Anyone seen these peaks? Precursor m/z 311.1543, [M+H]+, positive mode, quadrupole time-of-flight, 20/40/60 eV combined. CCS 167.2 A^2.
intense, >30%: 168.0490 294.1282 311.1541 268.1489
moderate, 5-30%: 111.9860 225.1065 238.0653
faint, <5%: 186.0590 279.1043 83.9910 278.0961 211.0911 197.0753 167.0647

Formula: C14H22N4O2S
Smiles: CC(C)(C)c1nc(C(=O)N2CCCN(C(N)=O)CC2)cs1
